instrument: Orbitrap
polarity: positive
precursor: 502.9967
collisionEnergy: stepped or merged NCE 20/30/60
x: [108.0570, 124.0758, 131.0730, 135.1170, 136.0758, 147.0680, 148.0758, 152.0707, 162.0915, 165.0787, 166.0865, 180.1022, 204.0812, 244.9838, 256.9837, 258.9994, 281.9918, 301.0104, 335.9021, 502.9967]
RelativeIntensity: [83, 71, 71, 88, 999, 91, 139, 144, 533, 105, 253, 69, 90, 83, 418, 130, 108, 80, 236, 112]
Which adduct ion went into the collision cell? [M+H]+
Mass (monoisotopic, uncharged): 501.9892
Can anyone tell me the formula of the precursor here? C22H21Br2N2O2+
Identify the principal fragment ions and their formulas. 335.9021 C13H8Br2N+, 256.9837 C13H8BrN+, 166.0865 C9H12NO2+, 162.0915 C10H12NO+, 136.0758 C8H10NO+
Which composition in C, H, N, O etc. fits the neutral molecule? C22H20Br2N2O2
Rings/DBs: 13
So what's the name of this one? P7C3-OMe
Predicted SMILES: c12cc(Br)ccc1n(CC(O)CNc1cccc(OC)c1)c1ccc(Br)cc21
